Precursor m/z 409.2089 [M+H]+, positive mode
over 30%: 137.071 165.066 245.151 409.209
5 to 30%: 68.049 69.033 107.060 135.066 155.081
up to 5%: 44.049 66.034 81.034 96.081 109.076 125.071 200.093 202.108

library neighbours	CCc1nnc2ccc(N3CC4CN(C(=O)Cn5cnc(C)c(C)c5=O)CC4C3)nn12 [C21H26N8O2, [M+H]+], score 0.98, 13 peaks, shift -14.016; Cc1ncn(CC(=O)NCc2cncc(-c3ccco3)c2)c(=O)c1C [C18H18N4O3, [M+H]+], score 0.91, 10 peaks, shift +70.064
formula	C20H24N8O2
fragments	245.151 C12H17N6+, 165.066 C8H9N2O2+, 137.071 C7H9N2O+
smiles	Cc1ncn(CC(=O)N2CC3CN(c4ncnc5c4ncn5C)CC3C2)c(=O)c1C
instrument	Orbitrap ID-X
collision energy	stepped or merged NCE 20/30/60
